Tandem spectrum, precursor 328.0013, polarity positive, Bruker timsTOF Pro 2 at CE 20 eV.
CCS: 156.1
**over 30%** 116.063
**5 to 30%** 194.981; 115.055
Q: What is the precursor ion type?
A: [M+H]+
Q: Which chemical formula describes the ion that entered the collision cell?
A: C13H15BrNO2S+
Q: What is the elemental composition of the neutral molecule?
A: C13H14BrNO2S
Q: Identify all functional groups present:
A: sulfonamide; benzene ring; aryl bromide; alkyne
Q: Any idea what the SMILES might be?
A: C#CCN(C)S(=O)(=O)C1CC1c1ccccc1Br
